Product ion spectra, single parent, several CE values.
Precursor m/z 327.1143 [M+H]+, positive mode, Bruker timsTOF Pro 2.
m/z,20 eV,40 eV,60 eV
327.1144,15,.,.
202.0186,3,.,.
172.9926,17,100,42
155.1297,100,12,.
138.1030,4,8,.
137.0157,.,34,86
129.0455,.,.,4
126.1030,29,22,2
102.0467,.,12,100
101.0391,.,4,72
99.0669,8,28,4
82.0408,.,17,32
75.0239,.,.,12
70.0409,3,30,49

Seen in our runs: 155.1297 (C7H15N4+) tops the low-energy scan, 102.0467 (C8H6+) tops the high-energy scan.
{"formula": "C15H20Cl2N4", "smiles": "C(C)(NCc1ncnn1CC(C)C)c1ccc(Cl)cc1Cl"}
